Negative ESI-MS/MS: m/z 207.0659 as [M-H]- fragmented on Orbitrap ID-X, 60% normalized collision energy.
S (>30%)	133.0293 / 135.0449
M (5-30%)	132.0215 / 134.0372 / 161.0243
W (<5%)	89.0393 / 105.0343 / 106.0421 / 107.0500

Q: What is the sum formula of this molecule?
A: C11H12O4
Q: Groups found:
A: ester, phenol, benzene ring
Q: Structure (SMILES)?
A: c1cc(C=CC(=O)OCC)cc(O)c1O
Q: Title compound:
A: Ethyl caffeate
